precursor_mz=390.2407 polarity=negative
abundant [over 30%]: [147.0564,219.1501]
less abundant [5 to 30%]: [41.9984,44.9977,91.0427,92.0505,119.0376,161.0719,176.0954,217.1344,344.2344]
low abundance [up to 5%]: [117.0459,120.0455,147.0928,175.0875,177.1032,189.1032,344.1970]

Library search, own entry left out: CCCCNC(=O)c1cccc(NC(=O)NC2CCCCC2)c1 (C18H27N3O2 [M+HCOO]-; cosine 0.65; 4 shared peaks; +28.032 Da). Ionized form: [M+HCOO]-. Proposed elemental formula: C20H31N3O2. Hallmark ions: 41.9984 = cyanate. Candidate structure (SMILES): CCCN(CCC)C(=O)c1ccc(NC(=O)NC2CCCCC2)cc1. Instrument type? Orbitrap ID-X, MSn scans merged into one pseudo-MS2. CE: stepped or merged NCE 15/20/40/60.
